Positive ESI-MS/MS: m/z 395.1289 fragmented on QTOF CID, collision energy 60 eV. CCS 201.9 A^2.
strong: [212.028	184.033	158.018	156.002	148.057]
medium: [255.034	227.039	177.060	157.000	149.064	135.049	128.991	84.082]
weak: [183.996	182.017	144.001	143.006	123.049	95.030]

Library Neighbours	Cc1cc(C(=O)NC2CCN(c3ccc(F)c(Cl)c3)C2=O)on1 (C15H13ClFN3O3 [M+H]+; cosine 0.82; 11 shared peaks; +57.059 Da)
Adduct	[M+H]+
Candidate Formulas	C21H21F3O2S (+0.5 ppm), C18H20ClFN4O3 (+2.1 ppm), C16H16F6N4O (-3.1 ppm), C16H24F2N2O3S2 (+5.0 ppm), C20H27O2PS2 (+6.6 ppm); 175 CHNOPSFCl formulas within 10 ppm
Formula	C18H20ClFN4O3
Fragments	255.034 C11H9ClFN2O2+; 227.039 C10H9ClFN2O+; 212.028 C10H8ClFNO+; 184.033 C9H8ClFN+; 158.018 C7H6ClFN+; 156.002 C7H4ClFN+; 149.064 C9H8FN+; 148.057 C9H7FN+
Smiles	O=C1CN(C(=O)NC2CCN(c3ccc(F)c(Cl)c3)C2=O)CN1CC1CC1
